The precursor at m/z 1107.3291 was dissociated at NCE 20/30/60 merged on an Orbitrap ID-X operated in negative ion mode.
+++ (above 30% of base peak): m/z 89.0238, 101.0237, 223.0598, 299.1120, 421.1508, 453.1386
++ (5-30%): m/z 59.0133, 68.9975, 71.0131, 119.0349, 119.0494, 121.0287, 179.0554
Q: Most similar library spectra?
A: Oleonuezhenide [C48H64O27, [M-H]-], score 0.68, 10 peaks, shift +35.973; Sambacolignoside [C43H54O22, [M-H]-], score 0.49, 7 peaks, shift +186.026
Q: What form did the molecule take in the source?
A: [M+Cl]-
Q: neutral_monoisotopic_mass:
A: 1072.3635
Q: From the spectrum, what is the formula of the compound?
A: C48H64O27
Q: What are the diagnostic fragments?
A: 59.0133 = acetate or sugar cross-ring ion
Q: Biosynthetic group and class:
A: Terpenoids; Monoterpenoids; Secoiridoid monoterpenoids
Q: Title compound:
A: GI-3
Q: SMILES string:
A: CC=C1C(OC2OC(CO)C(O)C(O)C2O)OC=C(C(=O)OC)C1CC(=O)OCC1OC(OCCc2ccc(OC(=O)CC3C(C(=O)OC)=COC(OC4OC(CO)C(O)C(O)C4O)C3=CC)cc2)C(O)C(O)C1O
Q: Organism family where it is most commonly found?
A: Oleaceae
